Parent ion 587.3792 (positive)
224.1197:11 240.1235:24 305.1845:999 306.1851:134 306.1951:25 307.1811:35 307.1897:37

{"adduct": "[2M+Na]+", "formula": "C15H26N2O3", "precursor_ion": "C30H52N4NaO6+", "fragments": "305.1845 C15H26N2NaO3+", "instrument": "Bruker timsTOF Pro 2", "collision_energy": "60 eV", "ccs": "236.8"}
